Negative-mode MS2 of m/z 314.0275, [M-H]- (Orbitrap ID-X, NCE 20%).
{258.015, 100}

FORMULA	C14H10ClN5S
RDBE	12
SMILES	c1cc(C2C=C(c3cccs3)Nc3nnnn32)ccc1Cl
